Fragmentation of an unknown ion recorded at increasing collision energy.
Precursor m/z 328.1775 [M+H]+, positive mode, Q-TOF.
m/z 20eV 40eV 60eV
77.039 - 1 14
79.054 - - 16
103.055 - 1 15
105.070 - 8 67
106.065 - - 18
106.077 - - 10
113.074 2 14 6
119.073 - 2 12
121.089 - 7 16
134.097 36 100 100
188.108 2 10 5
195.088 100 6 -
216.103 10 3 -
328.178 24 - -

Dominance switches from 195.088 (C8H11N4O2+) to 134.097 (C9H12N+) across the collision energy range.
1. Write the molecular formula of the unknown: C17H21N5O2
2. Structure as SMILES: Cc1cccc(N2CC(C(=O)Nc3nnn(C)c3C)CC2=O)c1C
3. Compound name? N-(1,5-dimethyl-1H-1,2,3-triazol-4-yl)-1-(2,3-dimethylphenyl)-5-oxopyrrolidine-3-carboxamide
